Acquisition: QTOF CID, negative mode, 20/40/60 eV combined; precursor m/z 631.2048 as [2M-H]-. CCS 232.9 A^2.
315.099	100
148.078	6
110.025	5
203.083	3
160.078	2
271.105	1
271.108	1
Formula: C16H16N2O5
Fragments: 315.099 C16H15N2O5-; 203.083 C11H11N2O2-; 148.078 C9H10NO-; 110.025 C5H4NO2-
Smiles: O=C(CCNC(=O)c1ccco1)NCc1ccc(C(=O)O)cc1
